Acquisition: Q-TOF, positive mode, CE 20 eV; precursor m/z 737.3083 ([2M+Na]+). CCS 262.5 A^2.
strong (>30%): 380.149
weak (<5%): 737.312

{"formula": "C21H19N5O", "fragments": "380.149 C21H19N5NaO+"}
